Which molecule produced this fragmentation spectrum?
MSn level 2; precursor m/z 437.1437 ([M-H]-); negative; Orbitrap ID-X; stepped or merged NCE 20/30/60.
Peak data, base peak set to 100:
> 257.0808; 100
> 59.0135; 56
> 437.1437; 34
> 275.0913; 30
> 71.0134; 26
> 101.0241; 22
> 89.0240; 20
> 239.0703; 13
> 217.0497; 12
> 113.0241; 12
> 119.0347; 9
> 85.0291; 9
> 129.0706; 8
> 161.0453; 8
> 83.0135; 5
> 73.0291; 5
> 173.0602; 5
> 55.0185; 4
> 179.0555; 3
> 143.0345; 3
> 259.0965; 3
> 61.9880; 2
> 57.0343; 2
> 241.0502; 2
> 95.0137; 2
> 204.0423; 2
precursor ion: C21H25O10-
diagnostic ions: 113.0241 = hexuronic-acid or hexose ring fragment; 59.0135 = acetate or sugar cross-ring ion
formula: C21H26O10
rdbe: 9
name: Monnieriside g
smiles: C(C)(C)(OC1OC(CO)C(O)C(O)C1O)C1Cc2c(cc3oc(C)cc(=O)c3c2O)O1
